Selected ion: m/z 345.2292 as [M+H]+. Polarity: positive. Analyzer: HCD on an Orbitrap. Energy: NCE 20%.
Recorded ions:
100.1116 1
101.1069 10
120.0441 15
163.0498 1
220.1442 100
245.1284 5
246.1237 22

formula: C19H28N4O2
fragments: 246.1237 C13H16N3O2+; 220.1442 C12H18N3O+; 120.0441 C7H6NO+
smiles: c1ccc(NC(=O)NC2CCCCC2)c(C(=O)N2CCN(C)CC2)c1
name: N-cyclohexyl-N'-{2-[(4-methyl-1-piperazinyl)carbonyl]phenyl}urea
